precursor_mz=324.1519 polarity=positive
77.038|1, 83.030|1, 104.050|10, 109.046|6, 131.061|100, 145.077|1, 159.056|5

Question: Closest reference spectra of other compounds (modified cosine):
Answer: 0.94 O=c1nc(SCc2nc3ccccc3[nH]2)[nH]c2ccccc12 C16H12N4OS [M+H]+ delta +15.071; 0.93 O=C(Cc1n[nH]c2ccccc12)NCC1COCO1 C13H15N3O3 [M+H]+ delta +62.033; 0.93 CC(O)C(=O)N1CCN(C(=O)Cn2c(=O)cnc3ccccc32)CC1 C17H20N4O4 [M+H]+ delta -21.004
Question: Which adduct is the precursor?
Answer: [M+H]+
Question: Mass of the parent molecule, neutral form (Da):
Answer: 323.1434
Question: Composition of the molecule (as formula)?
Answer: C19H18FN3O
Question: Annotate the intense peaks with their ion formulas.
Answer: 131.061 C8H7N2+; 109.046 C7H6F+; 104.050 C7H6N+
Question: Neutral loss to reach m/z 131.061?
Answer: C11H12FNO
Question: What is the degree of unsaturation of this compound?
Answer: 12
Question: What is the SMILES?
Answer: O=C(Cc1c[nH]c2ncccc12)N(Cc1cccc(F)c1)C1CC1
Question: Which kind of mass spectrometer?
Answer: Bruker timsTOF Pro 2
Question: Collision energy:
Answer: 60 eV
Question: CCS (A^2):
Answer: 175.4
